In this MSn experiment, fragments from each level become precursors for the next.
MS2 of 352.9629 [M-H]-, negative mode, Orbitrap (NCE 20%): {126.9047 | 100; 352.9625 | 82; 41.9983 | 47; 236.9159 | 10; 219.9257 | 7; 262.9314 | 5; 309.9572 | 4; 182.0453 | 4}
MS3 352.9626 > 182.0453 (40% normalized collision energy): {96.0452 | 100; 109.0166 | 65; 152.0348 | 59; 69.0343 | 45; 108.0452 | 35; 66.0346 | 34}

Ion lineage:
C9H10IN2O5- -(CH2INO)-> C8H8NO4-
1. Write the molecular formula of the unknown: C9H11IN2O5
2. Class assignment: Pyrimidine 2-deoxyribonucleosides
3. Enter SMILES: O=c1[nH]c(=O)n(C2CC(O)C(CO)O2)cc1I
4. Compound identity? idoxuridine
